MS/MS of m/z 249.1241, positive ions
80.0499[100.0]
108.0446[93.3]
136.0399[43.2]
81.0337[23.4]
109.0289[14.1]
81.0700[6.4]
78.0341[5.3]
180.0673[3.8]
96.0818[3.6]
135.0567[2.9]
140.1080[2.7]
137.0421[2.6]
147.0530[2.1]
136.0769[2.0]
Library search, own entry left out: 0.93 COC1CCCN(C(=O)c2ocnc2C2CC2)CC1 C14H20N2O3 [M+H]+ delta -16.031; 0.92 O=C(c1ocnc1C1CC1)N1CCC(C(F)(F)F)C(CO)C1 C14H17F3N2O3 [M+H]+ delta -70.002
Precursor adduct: [M+H]+
Anyone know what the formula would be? C13H16N2O3
Peak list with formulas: 180.0673 C9H10NO3+, 136.0399 C7H6NO2+, 109.0289 C6H5O2+, 108.0446 C6H6NO+, 81.0700 C6H9+, 81.0337 C5H5O+, 80.0499 C5H6N+, 78.0341 C5H4N+
Write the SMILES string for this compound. O=C(c1ocnc1C1CC1)N1CCOCC12CC2
Compound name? 4-(4-cyclopropyl-1,3-oxazole-5-carbonyl)-7-oxa-4-azaspiro[2.5]octane
Instrument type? Bruker timsTOF Pro 2
Which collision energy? 40 eV
CCS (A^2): 153.4
